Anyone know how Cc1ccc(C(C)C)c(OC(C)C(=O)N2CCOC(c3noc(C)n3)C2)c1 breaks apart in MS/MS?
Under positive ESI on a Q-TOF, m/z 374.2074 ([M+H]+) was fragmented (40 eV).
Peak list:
86.0604 [32] 105.0702 [69] 112.0763 [24] 121.0653 [55] 128.0822 [30] 135.0807 [50] 138.0668 [21] 149.0968 [79] 154.0982 [11] 170.0932 [32] 177.1280 [100] 196.1092 [33]
Ion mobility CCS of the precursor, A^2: 188.2
